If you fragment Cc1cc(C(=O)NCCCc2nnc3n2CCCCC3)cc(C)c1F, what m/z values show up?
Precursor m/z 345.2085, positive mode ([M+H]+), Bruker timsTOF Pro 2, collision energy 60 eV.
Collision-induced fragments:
77.0389 [0.15] [C6H5+]
97.0453 [0.04]
102.0469 [0.02]
103.0547 [0.28] [C8H7+]
122.0717 [0.26] [C6H8N3+]
123.0628 [1.00]
136.0872 [0.12] [C7H10N3+]
150.1033 [0.02]
151.0568 [0.68] [C9H8FO+]
178.1346 [0.15]
CCS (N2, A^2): 191.5
